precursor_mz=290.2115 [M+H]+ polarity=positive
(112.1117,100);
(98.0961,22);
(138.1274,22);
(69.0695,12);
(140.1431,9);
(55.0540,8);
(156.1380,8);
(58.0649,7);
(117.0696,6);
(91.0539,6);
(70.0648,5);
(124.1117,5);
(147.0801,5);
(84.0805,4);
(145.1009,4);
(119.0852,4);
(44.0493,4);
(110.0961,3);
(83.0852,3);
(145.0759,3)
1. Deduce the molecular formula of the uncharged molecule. C18H27NO2
2. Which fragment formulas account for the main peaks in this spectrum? 138.1274 C9H16N+, 112.1117 C7H14N+, 98.0961 C6H12N+
3. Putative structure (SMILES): CC1CCCN(CC(O)COc2ccc3c(c2)CCC3)C1
4. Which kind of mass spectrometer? Orbitrap ID-X
5. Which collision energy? NCE 60
